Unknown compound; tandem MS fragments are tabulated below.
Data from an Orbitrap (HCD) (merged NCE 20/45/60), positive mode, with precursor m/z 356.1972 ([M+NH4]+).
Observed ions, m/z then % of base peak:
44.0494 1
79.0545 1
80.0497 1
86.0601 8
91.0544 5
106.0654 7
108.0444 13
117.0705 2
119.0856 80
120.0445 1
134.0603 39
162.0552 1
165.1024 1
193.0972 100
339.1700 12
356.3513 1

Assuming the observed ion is [M+NH4]+, M is 356.1972 - 18.0338 = 338.1634 Da.
Formula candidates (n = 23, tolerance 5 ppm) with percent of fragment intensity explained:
C20H22N2O3 +1.0 ppm, 100%
C13H22N8OS -1.0 ppm, 100%
C15H23ClN6O +3.5 ppm, 100%
C14H23N6O2P +4.0 ppm, 100%
Parsimony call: C20H22N2O3 (+1.0 ppm, RDBE 11) beats C13H22N8OS, which covers the fragments equally but needs more heteroatom kinds.
Explaining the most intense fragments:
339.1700 C20H23N2O3+, loss of ammonia from the adduct (H3N)
193.0972 C10H13N2O2+, loss of C10H13NO
134.0603 C8H8NO+, loss of C12H18N2O2
119.0856 C9H11+, loss of C11H15N3O3
108.0444 C6H6NO+, loss of C14H20N2O2
106.0654 C7H8N+, loss of C13H18N2O3
86.0601 C4H8NO+, loss of C16H18N2O2
Bond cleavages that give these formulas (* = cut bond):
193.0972 *N1CC(C(=O)NC)Oc2ccccc21
134.0603 *C1CN(*)c2ccccc2O1
119.0856 *Cc1cc(C)ccc1C
86.0601 *CC(*)C(=O)NC
The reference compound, CNC(=O)C1CN(C(=O)Cc2cc(C)ccc2C)c2ccccc2O1, has the formula C20H22N2O3.
